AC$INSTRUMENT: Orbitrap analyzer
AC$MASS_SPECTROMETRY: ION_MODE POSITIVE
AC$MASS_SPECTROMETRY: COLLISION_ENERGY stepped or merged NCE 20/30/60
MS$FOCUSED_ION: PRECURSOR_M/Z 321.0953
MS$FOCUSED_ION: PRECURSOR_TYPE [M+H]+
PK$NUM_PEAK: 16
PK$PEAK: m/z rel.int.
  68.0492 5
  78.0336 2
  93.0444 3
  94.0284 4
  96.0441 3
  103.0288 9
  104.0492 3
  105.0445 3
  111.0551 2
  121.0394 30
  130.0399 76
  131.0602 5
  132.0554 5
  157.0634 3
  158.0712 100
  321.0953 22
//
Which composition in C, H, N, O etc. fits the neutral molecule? C15H11F3N4O
What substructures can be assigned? aniline nitrogen, nitrile, pyridine, trifluoromethyl
Structure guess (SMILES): N#Cc1ncccc1N1CC(Oc2ccnc(C(F)(F)F)c2)C1
State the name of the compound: 3-(3-{[2-(trifluoromethyl)pyridin-4-yl]oxy}azetidin-1-yl)pyridine-2-carbonitrile
